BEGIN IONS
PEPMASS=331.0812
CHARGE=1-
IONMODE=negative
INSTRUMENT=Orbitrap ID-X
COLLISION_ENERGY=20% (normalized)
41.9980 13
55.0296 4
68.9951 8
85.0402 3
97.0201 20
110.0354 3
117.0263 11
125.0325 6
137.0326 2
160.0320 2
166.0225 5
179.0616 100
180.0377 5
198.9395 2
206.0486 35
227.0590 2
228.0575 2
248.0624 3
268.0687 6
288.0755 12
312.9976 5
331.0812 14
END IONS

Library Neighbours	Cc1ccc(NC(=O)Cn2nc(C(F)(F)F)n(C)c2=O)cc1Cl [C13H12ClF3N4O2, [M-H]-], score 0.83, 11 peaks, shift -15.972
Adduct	[M-H]-
Candidate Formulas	C15H18F2O4S (-2.7 ppm), C11H21ClO9 (+3.2 ppm), C13H12F4N4O2 (-3.5 ppm); 44 CHNOPSFCl formulas within 5 ppm
Formula	C13H12F4N4O2
Precursor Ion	C13H11F4N4O2-
Diagnostic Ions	41.9980 = cyanate
Groups	amide, benzene ring, trifluoromethyl, aryl fluoride
Smiles	Cn1c(C(F)(F)F)nn(CC(=O)NCc2ccc(F)cc2)c1=O
